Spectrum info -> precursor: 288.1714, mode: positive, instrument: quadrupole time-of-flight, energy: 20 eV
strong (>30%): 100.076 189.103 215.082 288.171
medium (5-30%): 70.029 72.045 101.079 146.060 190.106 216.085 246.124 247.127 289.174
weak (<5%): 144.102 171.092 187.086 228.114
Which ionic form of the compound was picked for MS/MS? [M+H]+. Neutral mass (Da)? 287.1634. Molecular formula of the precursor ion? C16H22N3O2+. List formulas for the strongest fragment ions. 246.124 C13H16N3O2+, 215.082 C12H11N2O2+, 189.103 C11H13N2O+, 146.060 C9H8NO+, 100.076 C5H10NO+. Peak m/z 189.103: C11H13N2O+. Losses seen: C3H6 (propene) to 246.124. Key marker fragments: 100.076 = methylene-morpholinium. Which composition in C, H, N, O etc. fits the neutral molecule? C16H21N3O2. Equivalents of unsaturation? 8. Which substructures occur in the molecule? nitrile, urea, benzene ring, morpholine. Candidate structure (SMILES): CC(C)N(C)C(=O)N1CCOC(c2cccc(C#N)c2)C1.
